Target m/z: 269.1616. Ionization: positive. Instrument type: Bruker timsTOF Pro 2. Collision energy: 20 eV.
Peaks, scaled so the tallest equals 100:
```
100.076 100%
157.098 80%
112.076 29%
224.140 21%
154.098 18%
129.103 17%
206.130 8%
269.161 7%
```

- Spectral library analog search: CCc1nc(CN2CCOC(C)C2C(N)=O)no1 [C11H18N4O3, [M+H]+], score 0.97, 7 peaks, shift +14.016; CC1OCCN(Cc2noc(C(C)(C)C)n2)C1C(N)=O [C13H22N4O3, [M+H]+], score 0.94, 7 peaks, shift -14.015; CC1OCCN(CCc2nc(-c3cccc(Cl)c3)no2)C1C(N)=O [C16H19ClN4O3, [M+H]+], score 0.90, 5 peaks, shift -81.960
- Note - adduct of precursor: [M+H]+
- Suggest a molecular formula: C12H20N4O3
- What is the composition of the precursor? C12H21N4O3+
- Interpreted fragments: 224.140 C11H18N3O2+; 157.098 C7H13N2O2+; 154.098 C7H12N3O+; 112.076 C6H10NO+; 100.076 C5H10NO+
- Can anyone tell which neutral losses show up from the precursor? CH3NO (formamide (or NH3 + CO)) to 224.140
- Compound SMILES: CCCc1nc(CN2CCOC(C)C2C(N)=O)no1
